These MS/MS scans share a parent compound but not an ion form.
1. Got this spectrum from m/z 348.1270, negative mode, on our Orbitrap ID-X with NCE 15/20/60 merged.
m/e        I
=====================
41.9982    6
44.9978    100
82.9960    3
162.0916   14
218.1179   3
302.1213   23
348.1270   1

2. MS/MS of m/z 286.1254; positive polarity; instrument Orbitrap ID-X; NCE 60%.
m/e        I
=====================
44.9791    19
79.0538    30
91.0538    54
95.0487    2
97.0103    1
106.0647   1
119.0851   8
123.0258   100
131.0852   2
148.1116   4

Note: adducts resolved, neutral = 303.1288 from 348.1270 as [M+HCOO]-; 303.1287 from 286.1254 as [M+H-H2O]+.
Formula: C17H21NO2S
Fragments: from the [M+HCOO]- precursor, 302.1213 C17H20NO2S-, 162.0916 C10H12NO-, 82.9960 C4H3S-, 41.9982 CNO-
Smiles: CCC(C(=O)NCCC(O)c1cccs1)c1ccccc1
